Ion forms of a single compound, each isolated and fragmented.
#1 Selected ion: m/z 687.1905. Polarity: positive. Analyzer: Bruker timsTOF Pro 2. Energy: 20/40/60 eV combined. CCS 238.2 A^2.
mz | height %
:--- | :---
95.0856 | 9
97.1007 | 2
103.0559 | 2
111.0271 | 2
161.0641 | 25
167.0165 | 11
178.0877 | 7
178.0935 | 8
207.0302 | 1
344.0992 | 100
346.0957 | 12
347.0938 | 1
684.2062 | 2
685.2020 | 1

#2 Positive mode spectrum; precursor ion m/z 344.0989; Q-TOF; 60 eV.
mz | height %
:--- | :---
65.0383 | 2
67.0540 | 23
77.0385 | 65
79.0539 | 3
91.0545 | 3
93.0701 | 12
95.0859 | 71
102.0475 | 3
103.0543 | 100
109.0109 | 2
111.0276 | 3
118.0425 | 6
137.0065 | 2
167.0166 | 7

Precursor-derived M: 343.0916 from 687.1905 as [2M+H]+; 343.0916 from 344.0989 as [M+H]+.
Question: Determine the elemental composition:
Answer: C15H21NO4S2
Question: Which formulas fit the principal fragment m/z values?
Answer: from the [M+H]+ precursor, 103.0543 C8H7+; 95.0859 C7H11+; 93.0701 C7H9+; 77.0385 C6H5+; 67.0540 C5H7+
Question: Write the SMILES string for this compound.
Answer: CC(NC1CS(=O)(=O)c2ccccc21)C1CCS(=O)(=O)CC1
Question: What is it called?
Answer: 3-{[1-(1,1-dioxo-1lambda6-thian-4-yl)ethyl]amino}-2,3-dihydro-1lambda6-benzothiophene-1,1-dione
